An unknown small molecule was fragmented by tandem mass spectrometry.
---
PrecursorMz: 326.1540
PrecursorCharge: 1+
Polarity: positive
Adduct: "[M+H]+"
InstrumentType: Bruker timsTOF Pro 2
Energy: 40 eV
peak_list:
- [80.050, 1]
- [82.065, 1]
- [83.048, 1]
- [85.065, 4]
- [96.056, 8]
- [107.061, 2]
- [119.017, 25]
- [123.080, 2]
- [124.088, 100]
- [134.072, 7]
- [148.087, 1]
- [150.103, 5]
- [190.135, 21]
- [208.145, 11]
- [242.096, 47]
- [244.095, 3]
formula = C15H23N3O3S
smiles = CC(C)CC(=O)Nc1cc(C2CC2)nn1C1CCS(=O)(=O)C1
